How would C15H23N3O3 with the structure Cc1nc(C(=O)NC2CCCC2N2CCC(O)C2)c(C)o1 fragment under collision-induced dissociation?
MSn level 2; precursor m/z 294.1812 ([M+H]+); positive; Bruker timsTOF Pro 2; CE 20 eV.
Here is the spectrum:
MEDIUM, 5-30%: 141.066 [C6H9N2O2+] 124.040 [C6H6NO2+]. TALL, above 30% of base peak: 294.182 [C15H24N3O3+] 207.113 [C11H15N2O2+].
CCS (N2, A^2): 171.5
